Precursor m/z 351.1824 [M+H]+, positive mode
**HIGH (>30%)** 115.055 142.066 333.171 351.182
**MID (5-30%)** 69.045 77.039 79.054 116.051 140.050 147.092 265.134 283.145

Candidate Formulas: C17H23FN4O3 (-0.8 ppm), C20H22N4O2 (+2.4 ppm), C19H27ClN2O2 (-2.8 ppm), C14H24F2N4O4 (-4.1 ppm); 45 CHNOPSFCl formulas within 10 ppm
Formula: C20H22N4O2
Smiles: N#Cc1cccc(C2(C(=O)NC3CC(Cn4cccn4)CC3O)CC2)c1
Instrument: Bruker timsTOF Pro 2
Collision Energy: stepped 20/40/60 eV
Ccs: 189.4
